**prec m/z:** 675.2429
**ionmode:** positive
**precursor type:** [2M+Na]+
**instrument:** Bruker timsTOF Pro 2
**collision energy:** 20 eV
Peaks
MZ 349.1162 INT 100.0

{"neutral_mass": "326.1267", "formula": "C18H18N2O4", "fragments": "349.1162 C18H18N2NaO4+"}
